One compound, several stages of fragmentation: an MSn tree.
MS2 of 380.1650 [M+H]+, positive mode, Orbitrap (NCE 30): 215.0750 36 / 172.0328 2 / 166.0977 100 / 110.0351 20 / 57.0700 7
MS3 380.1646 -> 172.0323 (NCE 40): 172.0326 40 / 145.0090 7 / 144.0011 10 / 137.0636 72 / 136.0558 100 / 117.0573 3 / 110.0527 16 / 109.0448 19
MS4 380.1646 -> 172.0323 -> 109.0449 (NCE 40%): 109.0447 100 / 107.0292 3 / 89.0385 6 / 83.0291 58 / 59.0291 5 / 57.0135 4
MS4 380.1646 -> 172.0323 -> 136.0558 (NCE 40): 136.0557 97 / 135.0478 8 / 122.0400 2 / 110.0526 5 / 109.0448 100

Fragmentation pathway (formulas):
C18H24ClFN5O+ -(C10H16N4O)-> C8H8ClFN+ -(ClH)-> C8H7FN+
{"formula": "C18H23ClFN5O", "smiles": "CC(C)Cn1cc(NC(=O)N2CCN(c3ccc(F)cc3Cl)CC2)cn1"}
